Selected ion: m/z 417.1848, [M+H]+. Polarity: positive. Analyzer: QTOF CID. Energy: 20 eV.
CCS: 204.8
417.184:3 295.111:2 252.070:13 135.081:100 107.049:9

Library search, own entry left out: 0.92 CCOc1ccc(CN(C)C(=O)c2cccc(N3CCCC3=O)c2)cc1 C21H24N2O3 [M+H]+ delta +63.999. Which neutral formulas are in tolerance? C18H31ClF2O6 (-0.5 ppm), C14H30ClFN6O3S (+0.6 ppm), C22H28N2O4S (+1.3 ppm), C18H27F2N4O3P (-3.3 ppm), C23H29FN2S2 (+4.6 ppm); 136 CHNOPSFCl formulas within 10 ppm. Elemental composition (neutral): C22H28N2O4S. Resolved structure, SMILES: CCOc1ccc(CN(C)C(=O)c2cc(S(=O)(=O)N3CCCC3)ccc2C)cc1.
